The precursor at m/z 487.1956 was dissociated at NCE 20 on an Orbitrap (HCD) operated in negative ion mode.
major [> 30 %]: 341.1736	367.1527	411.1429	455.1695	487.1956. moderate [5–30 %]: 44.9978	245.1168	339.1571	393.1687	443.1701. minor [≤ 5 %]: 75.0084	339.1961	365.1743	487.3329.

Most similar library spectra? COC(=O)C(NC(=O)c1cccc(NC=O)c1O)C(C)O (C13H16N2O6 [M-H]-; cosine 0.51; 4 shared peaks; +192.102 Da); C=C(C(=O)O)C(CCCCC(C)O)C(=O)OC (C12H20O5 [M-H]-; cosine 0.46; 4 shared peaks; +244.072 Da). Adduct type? [M-H]-. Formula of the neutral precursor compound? C26H32O9. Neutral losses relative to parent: CH4O (methanol) to 455.1695. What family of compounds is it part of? Lipids and lipid-like molecules > Steroids and steroid derivatives > Steroid lactones. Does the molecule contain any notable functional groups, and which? ester, lactone, ketone, alcohol, methoxy. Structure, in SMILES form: C=C1CC2C3(C)C(=C(O)C(=O)C2(C)C2(C(=O)OC)C(=O)C(C)OC(=O)C12C)C(C)(C)C(=O)CC3O.
